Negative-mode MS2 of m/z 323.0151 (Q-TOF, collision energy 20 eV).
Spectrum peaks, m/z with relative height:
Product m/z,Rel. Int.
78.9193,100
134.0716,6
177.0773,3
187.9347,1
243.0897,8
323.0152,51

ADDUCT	[M-H]-
FORMULA	C12H13BrN4O2
FRAGMENTS	243.0897 C12H11N4O2-; 134.0716 C7H8N3-; 78.9193 Br-
GROUPS	amide, piperidine, furan, aryl bromide
SMILES	c1coc(Br)c1C(=O)N1CCCCC1c1nc[nH]n1
